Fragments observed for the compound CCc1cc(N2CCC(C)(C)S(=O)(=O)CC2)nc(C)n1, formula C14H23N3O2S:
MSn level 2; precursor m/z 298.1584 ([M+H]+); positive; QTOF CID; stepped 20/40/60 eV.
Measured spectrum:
> 122.084	84
> 150.103	249
> 164.119	144
> 165.126	128
> 166.134	121
> 204.150	70
> 232.181	79
> 298.159	1000
CCS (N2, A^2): 170.0
